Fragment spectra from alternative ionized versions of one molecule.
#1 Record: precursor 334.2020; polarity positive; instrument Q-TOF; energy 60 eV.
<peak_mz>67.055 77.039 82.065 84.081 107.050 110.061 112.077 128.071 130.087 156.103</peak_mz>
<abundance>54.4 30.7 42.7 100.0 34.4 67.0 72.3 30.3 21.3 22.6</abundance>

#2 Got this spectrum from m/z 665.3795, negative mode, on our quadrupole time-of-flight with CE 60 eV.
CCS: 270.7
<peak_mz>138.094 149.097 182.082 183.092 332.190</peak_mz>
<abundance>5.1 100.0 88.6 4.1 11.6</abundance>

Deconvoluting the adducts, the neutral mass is 333.1947 from 334.2020 as [M+H]+, 333.1934 from 665.3795 as [2M-H]-.
FORMULA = C19H27NO4
FRAGMENTS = from the [M+H]+ precursor, 112.077 C6H10NO+, 110.061 C6H8NO+, 84.081 C5H10N+, 82.065 C5H8N+, 67.055 C5H7+
SMILES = CC(C)(C)c1ccc(OCCC(=O)N2CCC(C(=O)O)CC2)cc1
